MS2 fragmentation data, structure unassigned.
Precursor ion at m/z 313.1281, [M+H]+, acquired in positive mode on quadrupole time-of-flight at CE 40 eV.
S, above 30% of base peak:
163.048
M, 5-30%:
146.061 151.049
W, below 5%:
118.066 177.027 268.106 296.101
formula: C14H15F3N4O
smiles: Cc1cccc(C(N)=O)c1NCc1nccn1CC(F)(F)F
